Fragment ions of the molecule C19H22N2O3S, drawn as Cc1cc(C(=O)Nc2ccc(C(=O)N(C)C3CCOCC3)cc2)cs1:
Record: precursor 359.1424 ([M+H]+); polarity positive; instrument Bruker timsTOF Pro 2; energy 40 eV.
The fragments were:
strong (>30%): 125.006 [C6H5OS+]
medium (5-30%): 121.029 244.043 [C13H10NO2S+]
Collision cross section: 197.5
